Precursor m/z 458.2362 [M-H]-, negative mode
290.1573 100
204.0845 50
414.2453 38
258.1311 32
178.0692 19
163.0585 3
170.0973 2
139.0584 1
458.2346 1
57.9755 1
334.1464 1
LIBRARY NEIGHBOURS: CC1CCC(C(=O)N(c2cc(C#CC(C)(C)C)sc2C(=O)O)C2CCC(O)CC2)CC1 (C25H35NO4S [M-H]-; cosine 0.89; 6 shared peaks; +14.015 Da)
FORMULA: C26H37NO4S
SMILES: COC1CCC(N(C(=O)C2CCC(C)CC2)c2cc(C3=CCCCC3)sc2C(=O)O)CC1
INSTRUMENT: Orbitrap ID-X, MSn scans merged into one pseudo-MS2
COLLISION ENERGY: merged NCE 15/20/40/60
